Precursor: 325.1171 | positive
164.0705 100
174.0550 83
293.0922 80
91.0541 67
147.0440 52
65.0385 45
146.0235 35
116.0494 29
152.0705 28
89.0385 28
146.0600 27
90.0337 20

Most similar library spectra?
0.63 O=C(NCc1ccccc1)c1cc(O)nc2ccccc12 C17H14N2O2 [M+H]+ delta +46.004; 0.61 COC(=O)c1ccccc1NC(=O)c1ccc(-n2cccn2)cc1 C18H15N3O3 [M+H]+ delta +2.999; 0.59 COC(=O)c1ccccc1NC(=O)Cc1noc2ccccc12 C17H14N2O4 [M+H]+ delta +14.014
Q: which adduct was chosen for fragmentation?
[M+H]+
Neutral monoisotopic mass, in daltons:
324.1110
Which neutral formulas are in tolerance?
C11H21FN4O2S2 (+2.6 ppm), C18H16N2O4 (-3.7 ppm), C9H18FN6O4P (-4.0 ppm), C10H18ClFN6O3 (-4.5 ppm); 30 CHNOPSFCl formulas within 5 ppm
Formula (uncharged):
C18H16N2O4
Structure, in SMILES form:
COC(=O)c1cccc(NC(=O)Cc2noc3ccc(C)cc23)c1
Which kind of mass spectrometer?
Orbitrap ID-X, MSn scans merged into one pseudo-MS2
Energy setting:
merged NCE 20/30/40/60
